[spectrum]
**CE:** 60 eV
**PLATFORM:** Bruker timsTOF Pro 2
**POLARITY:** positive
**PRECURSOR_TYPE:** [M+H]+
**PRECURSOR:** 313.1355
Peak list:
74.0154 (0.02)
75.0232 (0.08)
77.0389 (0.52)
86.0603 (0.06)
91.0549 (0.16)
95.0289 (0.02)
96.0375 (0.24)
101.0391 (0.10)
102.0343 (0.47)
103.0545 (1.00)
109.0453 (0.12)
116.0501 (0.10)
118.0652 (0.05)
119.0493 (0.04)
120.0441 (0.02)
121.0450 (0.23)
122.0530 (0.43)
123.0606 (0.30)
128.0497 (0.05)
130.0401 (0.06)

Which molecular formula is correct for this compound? C18H17FN2O2. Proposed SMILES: N#Cc1ccc(OC(C)C(=O)NCCc2cccc(F)c2)cc1. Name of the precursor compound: 2-(4-cyanophenoxy)-N-[2-(3-fluorophenyl)ethyl]propanamide.
